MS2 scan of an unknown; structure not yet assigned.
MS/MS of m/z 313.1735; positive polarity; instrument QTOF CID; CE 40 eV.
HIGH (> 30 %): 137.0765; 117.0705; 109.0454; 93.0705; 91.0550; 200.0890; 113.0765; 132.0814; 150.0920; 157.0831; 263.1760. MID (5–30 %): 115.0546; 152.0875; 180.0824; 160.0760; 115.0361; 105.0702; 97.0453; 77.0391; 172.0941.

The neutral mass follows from [M+H]+ as 313.1735 - 1.0073 = 312.1662 Da.
With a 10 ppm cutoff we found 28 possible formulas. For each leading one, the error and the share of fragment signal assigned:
C17H26FO2P +2.5 ppm, 64%
C16H25FN2OS -3.0 ppm, 82%
C16H22F2N2O2 +4.1 ppm, 100%
C19H21FN2O +7.8 ppm, 88%
C21H22F2 -8.8 ppm, 70%
Peak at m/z 157.0831: consistent with C9H11F2+ from C16H22F2N2O2, impossible for C19H21FN2O.
Of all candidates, C16H22F2N2O2 explains the product ions best (+4.1 ppm, RDBE 6).
Here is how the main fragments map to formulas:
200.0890 C10H12F2NO+, loss of C6H11NO
157.0831 C9H11F2+, loss of C7H12N2O2
137.0765 C9H10F+, loss of C7H13FN2O2
113.0765 C7H10F+, loss of C9H13FN2O2
109.0454 C7H6F+, loss of C9H17FN2O2
The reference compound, O=C(NCC1C2COCC12)N1C2CCC1CC1(C2)CC1(F)F, has the formula C16H22F2N2O2.
